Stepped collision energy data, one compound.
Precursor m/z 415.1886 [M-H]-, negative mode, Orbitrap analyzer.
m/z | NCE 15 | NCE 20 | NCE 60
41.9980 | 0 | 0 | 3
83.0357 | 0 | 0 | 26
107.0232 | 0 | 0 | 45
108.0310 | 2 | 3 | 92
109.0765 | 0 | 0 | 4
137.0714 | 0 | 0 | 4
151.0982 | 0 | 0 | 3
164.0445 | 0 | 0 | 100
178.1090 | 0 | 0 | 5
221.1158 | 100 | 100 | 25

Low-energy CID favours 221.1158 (C9H13N6O-), whereas high-energy CID favours 164.0445 (C5H4N6O-).
{"fragments": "221.1158 C9H13N6O-; 164.0445 C5H4N6O-; 108.0310 C3H2N5-; 107.0232 C3HN5-", "formula": "C23H24N6O2", "smiles": "CC(C)CC(NC(=O)Cc1ccc(-c2ccccc2)cc1)c1nc(-c2ncn[nH]2)no1"}
